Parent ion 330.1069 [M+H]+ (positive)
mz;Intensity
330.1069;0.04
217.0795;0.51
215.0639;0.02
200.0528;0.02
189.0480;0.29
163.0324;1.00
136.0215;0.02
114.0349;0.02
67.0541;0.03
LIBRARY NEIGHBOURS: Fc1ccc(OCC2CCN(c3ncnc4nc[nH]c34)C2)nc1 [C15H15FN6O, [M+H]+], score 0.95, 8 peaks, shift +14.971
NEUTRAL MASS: 329.0998
FORMULA: C17H16FN3OS
PRECURSOR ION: C17H17FN3OS+
SMILES: Fc1ccc(OCC2CCN(c3nc4ccccc4s3)C2)nc1
INSTRUMENT: Orbitrap ID-X
COLLISION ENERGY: NCE 45%
